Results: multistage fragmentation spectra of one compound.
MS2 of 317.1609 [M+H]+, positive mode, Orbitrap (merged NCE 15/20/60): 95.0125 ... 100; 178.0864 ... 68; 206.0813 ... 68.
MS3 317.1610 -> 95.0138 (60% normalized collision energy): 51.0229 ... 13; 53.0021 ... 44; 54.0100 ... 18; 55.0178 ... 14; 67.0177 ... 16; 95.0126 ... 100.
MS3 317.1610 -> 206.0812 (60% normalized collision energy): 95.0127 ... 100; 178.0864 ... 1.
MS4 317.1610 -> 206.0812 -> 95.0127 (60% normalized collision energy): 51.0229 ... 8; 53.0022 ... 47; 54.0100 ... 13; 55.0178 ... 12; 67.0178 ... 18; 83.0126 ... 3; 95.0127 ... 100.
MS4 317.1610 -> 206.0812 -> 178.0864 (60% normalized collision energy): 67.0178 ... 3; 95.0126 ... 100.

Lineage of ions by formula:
C16H21N4O3+ -(C5H9N3)-> C11H12NO3+ -(C6H9NO)-> C5H3O2+
C16H21N4O3+ -(C5H9N3)-> C11H12NO3+ -(CO)-> C10H12NO2+
{"formula": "C16H20N4O3", "smiles": "Cn1nccc1CNC(=O)C1CCCCN1C(=O)c1ccco1"}
